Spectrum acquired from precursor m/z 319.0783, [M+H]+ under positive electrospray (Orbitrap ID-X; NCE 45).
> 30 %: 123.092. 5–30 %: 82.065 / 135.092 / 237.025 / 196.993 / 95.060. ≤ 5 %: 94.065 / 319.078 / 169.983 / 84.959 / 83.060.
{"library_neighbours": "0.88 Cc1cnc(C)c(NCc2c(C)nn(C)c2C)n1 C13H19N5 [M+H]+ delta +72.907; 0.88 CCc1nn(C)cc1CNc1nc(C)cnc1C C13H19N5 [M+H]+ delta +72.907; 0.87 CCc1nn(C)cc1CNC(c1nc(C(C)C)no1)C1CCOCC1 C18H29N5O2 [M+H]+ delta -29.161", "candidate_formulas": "C12H15F5O2S (-0.8 ppm), C15H15ClN4S (+1.3 ppm), C17H12F2O4 (+2.1 ppm), C13H6N10O (-5.0 ppm); 39 CHNOPSFCl formulas within 5 ppm", "formula": "C15H15ClN4S", "rdbe": "10", "smiles": "c1(C)nccn1CC1CN(c2nc3ccc(Cl)cc3s2)C1"}
